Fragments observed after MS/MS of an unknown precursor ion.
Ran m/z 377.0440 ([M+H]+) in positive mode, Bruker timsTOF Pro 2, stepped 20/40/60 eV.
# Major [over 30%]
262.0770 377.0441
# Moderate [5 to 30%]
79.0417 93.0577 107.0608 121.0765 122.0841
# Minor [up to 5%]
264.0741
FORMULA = C14H14F2N2O4S2
GROUPS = sulfonamide, benzene ring, pyridine
SMILES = O=S(=O)(c1ccc(S(=O)(=O)C(F)F)cc1)N(C)Cc1cccnc1
